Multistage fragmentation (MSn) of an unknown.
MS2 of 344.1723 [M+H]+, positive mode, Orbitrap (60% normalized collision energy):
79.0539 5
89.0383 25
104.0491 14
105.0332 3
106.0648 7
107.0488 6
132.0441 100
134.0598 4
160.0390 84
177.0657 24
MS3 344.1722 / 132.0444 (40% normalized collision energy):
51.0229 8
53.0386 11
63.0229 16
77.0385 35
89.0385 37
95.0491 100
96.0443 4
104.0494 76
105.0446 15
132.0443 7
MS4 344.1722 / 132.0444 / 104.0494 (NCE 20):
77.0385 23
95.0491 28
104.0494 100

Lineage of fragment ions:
C17H22N5O3+, minus C9H16N4O2 gives C8H6NO+, minus CO gives C7H6N+
Molecular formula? C17H21N5O3
Give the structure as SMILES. Cc1noc(C2CCN(C(=O)c3ccc(CNC(N)=O)cc3)CC2)n1
